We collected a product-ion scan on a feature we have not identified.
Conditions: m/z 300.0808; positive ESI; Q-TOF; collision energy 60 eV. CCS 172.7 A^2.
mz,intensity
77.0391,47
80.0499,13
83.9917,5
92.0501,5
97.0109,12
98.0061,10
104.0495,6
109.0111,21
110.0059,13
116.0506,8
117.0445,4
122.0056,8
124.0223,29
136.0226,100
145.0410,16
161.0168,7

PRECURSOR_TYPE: [M+H]+. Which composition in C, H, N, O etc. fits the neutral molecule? C15H13N3O2S. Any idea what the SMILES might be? c1ccc(-c2noc(-c3cnc(C4CCCO4)s3)n2)cc1.
